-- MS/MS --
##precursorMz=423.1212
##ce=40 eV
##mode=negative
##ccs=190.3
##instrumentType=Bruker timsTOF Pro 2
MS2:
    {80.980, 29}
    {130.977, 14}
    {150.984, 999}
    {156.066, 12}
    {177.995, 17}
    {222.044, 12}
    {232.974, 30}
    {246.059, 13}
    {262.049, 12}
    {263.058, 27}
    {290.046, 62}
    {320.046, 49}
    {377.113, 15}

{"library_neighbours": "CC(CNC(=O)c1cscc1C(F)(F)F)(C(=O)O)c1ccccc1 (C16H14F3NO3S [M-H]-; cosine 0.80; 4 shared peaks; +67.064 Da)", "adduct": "[M+HCOO]-", "neutral_mass": "378.1225", "formula": "C16H21F3N2O3S", "smiles": "CC(C)CC(NC(=O)c1cscc1C(F)(F)F)C(=O)N1CCOCC1"}
